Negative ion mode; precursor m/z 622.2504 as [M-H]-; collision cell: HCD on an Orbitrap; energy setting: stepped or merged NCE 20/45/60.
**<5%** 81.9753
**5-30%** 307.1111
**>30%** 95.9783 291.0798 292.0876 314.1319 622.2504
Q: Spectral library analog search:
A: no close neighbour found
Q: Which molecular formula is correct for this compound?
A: C32H41N5O4S2
Q: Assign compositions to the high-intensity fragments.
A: 307.1111 C15H19N2O3S-, 291.0798 C14H15N2O3S-, 95.9783 C3N2S-
Q: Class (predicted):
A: Benzenoids > Benzene and substituted derivatives > Toluenes
Q: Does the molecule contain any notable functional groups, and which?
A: amide; methoxy; secondary amine; benzene ring; piperazine; thiazole
Q: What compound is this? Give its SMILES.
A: COc1cc(C)c(Sc2cnc(NC(=O)c3ccc(CNC(C)C(C)(C)C)cc3)s2)cc1C(=O)N1CCN(C(C)=O)CC1
